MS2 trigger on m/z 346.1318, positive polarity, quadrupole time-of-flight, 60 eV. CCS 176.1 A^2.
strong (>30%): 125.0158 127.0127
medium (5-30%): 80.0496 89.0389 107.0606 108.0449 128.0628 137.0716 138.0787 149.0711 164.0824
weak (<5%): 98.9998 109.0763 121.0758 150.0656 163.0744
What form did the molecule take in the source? [M+H]+. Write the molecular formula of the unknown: C18H20ClN3O2. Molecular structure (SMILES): Cn1nc2c(cc1=O)CN(C(=O)CCCc1ccccc1Cl)CC2.
